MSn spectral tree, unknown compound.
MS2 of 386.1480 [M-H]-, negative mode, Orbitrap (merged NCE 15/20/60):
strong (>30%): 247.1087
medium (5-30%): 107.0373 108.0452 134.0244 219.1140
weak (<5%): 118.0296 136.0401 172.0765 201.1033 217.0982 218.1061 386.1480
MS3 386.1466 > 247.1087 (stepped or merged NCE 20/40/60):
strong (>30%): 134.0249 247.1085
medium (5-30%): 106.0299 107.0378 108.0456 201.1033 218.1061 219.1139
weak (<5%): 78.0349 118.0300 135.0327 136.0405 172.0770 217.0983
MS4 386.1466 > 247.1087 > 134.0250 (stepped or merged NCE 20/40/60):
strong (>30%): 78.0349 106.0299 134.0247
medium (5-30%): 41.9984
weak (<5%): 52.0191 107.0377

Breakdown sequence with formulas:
C18H20N5O5- -(C5H5N3O2)-> C13H15N2O3- -(C6H11NO)-> C7H4NO2-
{"formula": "C18H21N5O5", "smiles": "Cc1noc(CNC(=O)N2CCC(C(=O)Nc3ccc4c(c3)OCO4)CC2)n1"}
